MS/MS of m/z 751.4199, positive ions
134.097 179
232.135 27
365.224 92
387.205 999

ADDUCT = [2M+Na]+
FORMULA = C23H28N2O2
FRAGMENTS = 387.205 C23H28N2NaO2+; 134.097 C9H12N+
SMILES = Cc1cccc(N2CC(C(=O)Nc3c(C)cccc3C(C)C)CC2=O)c1C
INSTRUMENT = Bruker timsTOF Pro 2
COLLISION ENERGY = 60 eV
CCS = 269.6
